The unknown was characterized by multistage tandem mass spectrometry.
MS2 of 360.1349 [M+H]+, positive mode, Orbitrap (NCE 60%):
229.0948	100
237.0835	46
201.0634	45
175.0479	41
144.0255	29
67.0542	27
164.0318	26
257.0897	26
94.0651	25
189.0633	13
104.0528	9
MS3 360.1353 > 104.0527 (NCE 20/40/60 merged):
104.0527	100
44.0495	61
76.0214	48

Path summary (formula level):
C16H21F3N3OS+ -(C12H11F3N2O)-> C4H10NS+
Formula: C16H20F3N3OS
Name: 4-{1-[3-(trifluoromethyl)pyridin-2-yl]piperidine-3-carbonyl}thiomorpholine
Smiles: O=C(C1CCCN(c2ncccc2C(F)(F)F)C1)N1CCSCC1
